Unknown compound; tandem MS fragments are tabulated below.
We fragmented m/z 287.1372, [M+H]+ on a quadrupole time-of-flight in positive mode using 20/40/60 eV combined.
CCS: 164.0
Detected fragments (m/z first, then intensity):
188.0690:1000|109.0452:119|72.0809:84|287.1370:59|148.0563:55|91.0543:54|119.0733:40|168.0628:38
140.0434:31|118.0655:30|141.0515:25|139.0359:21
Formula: C14H17F3N2O
Smiles: CN(C(=O)CNc1cccc(CC(F)(F)F)c1)C1CC1
